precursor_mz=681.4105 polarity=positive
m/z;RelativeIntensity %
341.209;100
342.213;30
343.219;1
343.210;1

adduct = [2M+H]+
formula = C18H24N6O
instrument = Bruker timsTOF Pro 2
collision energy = 20 eV
ccs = 256.2
